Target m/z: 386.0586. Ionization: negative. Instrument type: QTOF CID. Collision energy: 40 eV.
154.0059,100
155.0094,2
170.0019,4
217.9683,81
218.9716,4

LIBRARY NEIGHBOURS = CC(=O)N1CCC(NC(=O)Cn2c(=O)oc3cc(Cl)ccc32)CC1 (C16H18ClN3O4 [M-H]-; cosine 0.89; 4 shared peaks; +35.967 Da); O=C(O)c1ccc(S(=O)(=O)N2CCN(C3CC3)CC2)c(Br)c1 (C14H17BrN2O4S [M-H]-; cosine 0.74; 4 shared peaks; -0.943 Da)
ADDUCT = [M+HCOO]-
NEUTRAL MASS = 341.0601
CANDIDATE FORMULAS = C14H13ClF5NO (-0.5 ppm), C14H16ClN3O3S (+0.9 ppm), C18H13FNO3P (-3.8 ppm), C15H8F5N3O (+4.8 ppm), C11H20ClN3O3S2 (-9.0 ppm); 103 CHNOPSFCl formulas within 10 ppm
FORMULA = C14H16ClN3O3S
FRAGMENTS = 217.9683 C7H5ClNO3S-, 154.0059 C7H5ClNO-
SMILES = N#CCN(C1CCCC1)S(=O)(=O)c1cc(Cl)cc(C(N)=O)c1
